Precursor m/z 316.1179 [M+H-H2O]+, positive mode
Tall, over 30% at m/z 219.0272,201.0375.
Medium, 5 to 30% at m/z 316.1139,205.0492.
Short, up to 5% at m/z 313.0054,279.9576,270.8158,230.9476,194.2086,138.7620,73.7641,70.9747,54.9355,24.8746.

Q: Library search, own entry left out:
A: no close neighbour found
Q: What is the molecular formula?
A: C18H20FNO2S
Q: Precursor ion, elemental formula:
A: C18H19FNOS+
Q: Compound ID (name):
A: N-(2-cyclopropyl-2-hydroxyethyl)-4-(4-fluorophenyl)-N,5-dimethylthiophene-2-carboxamide
Q: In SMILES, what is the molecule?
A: Cc1sc(C(=O)N(C)CC(O)C2CC2)cc1-c1ccc(F)cc1
Q: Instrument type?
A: Bruker timsTOF Pro 2
Q: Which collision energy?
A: 20 eV
Q: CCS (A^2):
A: 181.7
